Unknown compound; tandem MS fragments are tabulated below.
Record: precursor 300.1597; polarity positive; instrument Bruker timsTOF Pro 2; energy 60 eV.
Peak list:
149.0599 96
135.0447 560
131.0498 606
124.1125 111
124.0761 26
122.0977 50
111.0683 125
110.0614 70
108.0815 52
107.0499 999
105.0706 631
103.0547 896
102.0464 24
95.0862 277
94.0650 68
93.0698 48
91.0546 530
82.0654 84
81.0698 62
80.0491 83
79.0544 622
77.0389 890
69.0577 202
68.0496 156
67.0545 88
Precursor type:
[M+H]+
Which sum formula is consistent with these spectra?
C18H21NO3
Substructures:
carboxylic acid; amide; benzene ring; pyrrolidine
Write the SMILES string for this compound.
c1(CCC(=O)N2CC3CC=CCC3C2)ccc(C(=O)O)cc1
Molecule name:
4-[3-(2,3,3a,4,7,7a-hexahydro-1H-isoindol-2-yl)-3-oxopropyl]benzoic acid
